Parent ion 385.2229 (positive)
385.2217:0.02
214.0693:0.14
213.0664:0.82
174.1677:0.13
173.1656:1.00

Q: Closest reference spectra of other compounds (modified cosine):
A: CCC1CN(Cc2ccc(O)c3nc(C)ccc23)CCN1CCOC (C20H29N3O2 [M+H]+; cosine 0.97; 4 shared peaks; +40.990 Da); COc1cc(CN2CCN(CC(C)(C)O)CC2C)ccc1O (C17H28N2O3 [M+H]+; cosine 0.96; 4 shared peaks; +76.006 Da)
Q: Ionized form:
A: [M+H]+
Q: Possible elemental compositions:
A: C21H28N4O3 (-1.3 ppm), C21H31ClF2N2 (+3.2 ppm), C16H31F3N4OS (-3.8 ppm), C20H33ClN2O3 (-6.1 ppm); 58 CHNOPSFCl formulas within 10 ppm
Q: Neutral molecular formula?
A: C21H28N4O3
Q: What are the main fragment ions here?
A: 213.0664 C12H9N2O2+, 173.1656 C9H21N2O+
Q: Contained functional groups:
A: alcohol; tertiary amine; urea; benzene ring; pyridine; piperazine
Q: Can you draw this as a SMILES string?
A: CCC1CN(C(=O)Nc2ccnc(Oc3ccccc3)c2)CCN1CC(C)O
Q: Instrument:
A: Bruker timsTOF Pro 2
Q: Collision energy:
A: 20 eV
Q: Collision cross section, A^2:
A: 202.1
